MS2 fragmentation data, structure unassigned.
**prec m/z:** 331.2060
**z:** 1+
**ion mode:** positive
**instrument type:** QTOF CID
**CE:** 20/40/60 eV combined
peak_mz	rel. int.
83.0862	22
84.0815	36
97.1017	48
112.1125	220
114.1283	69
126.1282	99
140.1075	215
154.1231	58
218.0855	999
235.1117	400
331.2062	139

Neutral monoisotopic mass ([M+H]+): 331.2060 - 1.0073 = 330.1987 Da
Mass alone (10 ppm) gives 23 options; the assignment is C16H30N2O3S, error +3.1 ppm, RDBE 3.
Breaking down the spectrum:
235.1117 C9H19N2O3S+, loss of C7H12
218.0855 C9H16NO3S+, loss of C7H15N
154.1231 C9H16NO+, loss of C7H15NO2S
140.1075 C8H14NO+, loss of C8H17NO2S
126.1282 C8H16N+, loss of C8H15NO3S
114.1283 C7H16N+, loss of C9H15NO3S
112.1125 C7H14N+, loss of C9H17NO3S
Structural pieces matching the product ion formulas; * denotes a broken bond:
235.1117 *NS(=O)(=O)CC(=O)N1CCCC(C)CC1
154.1231 *CC(=O)N1CCCC(C)CC1
140.1075 *C(=O)N1CCCC(C)CC1
The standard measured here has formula C16H30N2O3S and structure CC1CCC(NS(=O)(=O)CC(=O)N2CCCC(C)CC2)CC1.
